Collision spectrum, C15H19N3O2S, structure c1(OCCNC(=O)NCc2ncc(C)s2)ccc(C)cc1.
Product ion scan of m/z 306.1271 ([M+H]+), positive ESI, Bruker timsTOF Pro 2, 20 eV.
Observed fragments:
+++ (above 30% of base peak): [112.0221,129.0487,155.0282]
++ (5-30%): [152.1080]
+ (below 5%): [306.1277]
Ion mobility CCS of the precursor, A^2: 171.8
